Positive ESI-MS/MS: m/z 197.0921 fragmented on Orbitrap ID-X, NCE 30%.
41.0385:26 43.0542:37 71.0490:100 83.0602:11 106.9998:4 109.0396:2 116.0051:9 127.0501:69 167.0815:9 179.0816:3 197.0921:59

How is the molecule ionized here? [M+H]+
What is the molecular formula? C9H12N2O3
Major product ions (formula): 127.0501 C5H7N2O2+; 83.0602 C4H7N2+; 71.0490 C4H7O+; 43.0542 C3H7+; 41.0385 C3H5+
Anyone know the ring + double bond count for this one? 5
What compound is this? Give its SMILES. Cc1nn(C2CCOC2)cc1C(=O)O
